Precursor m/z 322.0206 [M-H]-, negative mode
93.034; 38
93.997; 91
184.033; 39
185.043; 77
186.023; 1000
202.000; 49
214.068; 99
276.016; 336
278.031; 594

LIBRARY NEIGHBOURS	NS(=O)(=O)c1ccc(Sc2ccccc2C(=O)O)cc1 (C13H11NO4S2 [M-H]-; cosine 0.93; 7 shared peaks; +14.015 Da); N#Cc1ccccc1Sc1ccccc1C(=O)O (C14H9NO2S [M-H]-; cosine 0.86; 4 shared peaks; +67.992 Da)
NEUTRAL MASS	323.0286
FORMULA	C14H13NO4S2
FRAGMENTS	278.031 C13H12NO2S2-; 276.016 C13H10NO2S2-; 202.000 C7H8NO2S2-; 185.043 C12H9S-; 184.033 C12H8S-; 93.997 CH4NO2S-; 93.034 C6H5O-
GROUPS	carboxylic acid, sulfonamide, benzene ring
SMILES	CNS(=O)(=O)c1ccc(Sc2ccccc2C(=O)O)cc1
INSTRUMENT	Bruker timsTOF Pro 2
COLLISION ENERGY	20 eV
CCS	172.7
